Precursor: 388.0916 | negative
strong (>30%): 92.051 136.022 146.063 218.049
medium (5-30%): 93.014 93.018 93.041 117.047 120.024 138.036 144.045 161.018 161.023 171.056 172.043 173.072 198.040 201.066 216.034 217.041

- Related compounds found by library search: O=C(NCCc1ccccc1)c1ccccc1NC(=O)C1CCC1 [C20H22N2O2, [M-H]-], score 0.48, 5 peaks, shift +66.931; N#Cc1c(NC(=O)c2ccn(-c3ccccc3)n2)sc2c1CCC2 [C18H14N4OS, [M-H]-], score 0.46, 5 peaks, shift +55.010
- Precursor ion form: [M-H]-
- Uncharged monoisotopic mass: 389.0987
- Candidate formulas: C19H14F3N3O3 (+0.4 ppm), C14H20F4NO5P (-6.8 ppm), C9H17F6N5O3S (+8.3 ppm); 153 CHNOPSFCl formulas within 10 ppm
- From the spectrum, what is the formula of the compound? C19H14F3N3O3
- For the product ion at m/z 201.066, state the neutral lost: C8H4F3NO
- Compound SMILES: O=C(NCc1ccc(OC(F)F)c(F)c1)c1ccc(=O)n(-c2ccccc2)n1
- Instrument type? Bruker timsTOF Pro 2
- Collision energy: 60 eV
- CCS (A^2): 193.5
